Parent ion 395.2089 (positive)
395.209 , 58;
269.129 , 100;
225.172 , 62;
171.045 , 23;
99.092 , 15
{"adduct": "[M+H]+", "formula": "C22H26N4O3", "precursor_ion": "C22H27N4O3+", "fragments": "269.129 C16H17N2O2+; 225.172 C11H21N4O+; 171.045 C11H7O2+; 99.092 C5H11N2+", "smiles": "CC(C)(C)c1nc(CN2CCN(C(=O)c3cc4ccccc4cc3O)CC2)no1", "instrument": "Bruker timsTOF Pro 2", "collision_energy": "20 eV", "ccs": "201.9"}
